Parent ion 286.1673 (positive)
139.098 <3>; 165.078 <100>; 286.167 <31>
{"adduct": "[M+H]+", "formula": "C15H19N5O", "fragments": "165.078 C7H9N4O+", "rdbe": "9", "smiles": "CC(NC(=O)Nc1cncnc1N(C)C)c1ccccc1", "instrument": "Bruker timsTOF Pro 2", "collision_energy": "20 eV"}
